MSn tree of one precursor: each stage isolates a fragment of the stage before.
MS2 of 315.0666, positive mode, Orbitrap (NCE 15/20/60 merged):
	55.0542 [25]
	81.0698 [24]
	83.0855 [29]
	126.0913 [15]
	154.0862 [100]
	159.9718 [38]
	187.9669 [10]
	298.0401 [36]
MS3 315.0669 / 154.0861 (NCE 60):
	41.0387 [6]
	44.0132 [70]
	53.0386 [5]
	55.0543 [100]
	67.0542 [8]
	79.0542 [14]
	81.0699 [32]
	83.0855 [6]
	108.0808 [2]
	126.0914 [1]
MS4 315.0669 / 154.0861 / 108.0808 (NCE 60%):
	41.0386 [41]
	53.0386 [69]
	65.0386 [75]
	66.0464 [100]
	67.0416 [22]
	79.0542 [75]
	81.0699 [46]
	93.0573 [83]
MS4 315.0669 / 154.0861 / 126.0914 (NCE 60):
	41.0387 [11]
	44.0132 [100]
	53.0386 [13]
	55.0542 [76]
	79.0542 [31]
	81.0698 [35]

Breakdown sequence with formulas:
C14H17Cl2N2O2+, minus C6H5Cl2N gives C8H12NO2+, minus CH2O2 gives C7H10N+
C14H17Cl2N2O2+, minus C6H5Cl2N gives C8H12NO2+, minus CO gives C7H12NO+
1. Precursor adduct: [M+H]+
2. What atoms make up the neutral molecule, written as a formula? C14H16Cl2N2O2
3. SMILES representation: NC(=O)C1CCCCC1C(=O)Nc1ccc(Cl)c(Cl)c1
4. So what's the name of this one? Lu AF21934
